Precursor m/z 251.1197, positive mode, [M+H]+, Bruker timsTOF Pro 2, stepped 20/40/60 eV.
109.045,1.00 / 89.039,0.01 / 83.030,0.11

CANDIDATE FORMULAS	C6H15FN8S (-0.1 ppm), C13H15FN2O2 (+2.7 ppm), C8H16ClFN6 (+6.1 ppm), C8H15F5N2O (+7.9 ppm), C8H18N4O3S (+9.8 ppm); 13 CHNOPSFCl formulas within 10 ppm
FORMULA	C13H15FN2O2
PRECURSOR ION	C13H16FN2O2+
FRAGMENTS	109.045 C7H6F+
DIAGNOSTIC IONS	109.045 = fluorobenzyl
SMILES	CCN(Cc1ccc(F)cc1)C1CC(=O)NC1=O
NAME	3-{ethyl[(4-fluorophenyl)methyl]amino}pyrrolidine-2,5-dione
